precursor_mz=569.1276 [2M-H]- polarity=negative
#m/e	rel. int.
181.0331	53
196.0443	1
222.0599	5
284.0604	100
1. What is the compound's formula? C12H15NO5S
2. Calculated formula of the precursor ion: C24H29N2O10S2-
3. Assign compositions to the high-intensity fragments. 284.0604 C12H14NO5S-; 222.0599 C11H12NO2S-; 181.0331 C9H9O2S-
4. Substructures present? carboxylic acid; alcohol; sulfonamide; benzene ring
5. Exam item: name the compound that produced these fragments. 2-(2,3-dihydro-1H-indene-5-sulfonamido)-3-hydroxypropanoic acid
6. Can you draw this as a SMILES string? c12ccc(S(=O)(=O)NC(CO)C(=O)O)cc1CCC2
7. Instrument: Bruker timsTOF Pro 2
8. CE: stepped 20/40/60 eV
9. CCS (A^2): 215.7
